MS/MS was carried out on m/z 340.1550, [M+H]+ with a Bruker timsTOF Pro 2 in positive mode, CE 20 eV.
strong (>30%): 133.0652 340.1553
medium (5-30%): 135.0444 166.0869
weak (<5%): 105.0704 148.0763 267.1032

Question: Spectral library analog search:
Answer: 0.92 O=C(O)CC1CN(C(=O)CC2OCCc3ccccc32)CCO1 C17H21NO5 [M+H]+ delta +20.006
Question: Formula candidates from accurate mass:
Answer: C20H21NO4 (+2.0 ppm), C15H21F4NO3 (+5.8 ppm), C10H20ClF2N9 (-6.2 ppm); 46 CHNOPSFCl formulas within 10 ppm
Question: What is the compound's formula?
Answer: C20H21NO4
Question: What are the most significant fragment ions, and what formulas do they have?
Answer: 166.0869 C9H12NO2+, 135.0444 C8H7O2+, 133.0652 C9H9O+
Question: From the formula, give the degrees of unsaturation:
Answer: 11
Question: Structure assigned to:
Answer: 4-{[2-(3,4-dihydro-1H-2-benzopyran-1-yl)-N-methylacetamido]methyl}benzoic acid
Question: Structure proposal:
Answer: CN(Cc1ccc(C(=O)O)cc1)C(=O)CC1OCCc2ccccc21
